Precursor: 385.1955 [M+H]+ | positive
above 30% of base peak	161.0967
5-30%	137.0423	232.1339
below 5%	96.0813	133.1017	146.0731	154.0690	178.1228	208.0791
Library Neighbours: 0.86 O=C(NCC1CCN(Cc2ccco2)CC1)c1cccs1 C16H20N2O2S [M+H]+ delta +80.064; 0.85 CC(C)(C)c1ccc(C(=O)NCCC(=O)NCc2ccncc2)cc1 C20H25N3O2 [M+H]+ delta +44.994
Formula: C22H28N2O2S
Fragments: 232.1339 C14H18NO2+, 161.0967 C11H13O+, 137.0423 C8H9S+
Groups: amide, benzene ring, pyrrolidine, thiophene
Smiles: c1cc(C(C)(C)C)ccc1C(=O)NCCC(=O)N1CCCC1c1cccs1
Name: 4-tert-butyl-N-{3-oxo-3-[2-(thiophen-2-yl)pyrrolidin-1-yl]propyl}benzamide
Instrument: Bruker timsTOF Pro 2
Collision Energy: 40 eV
Ccs: 203.8
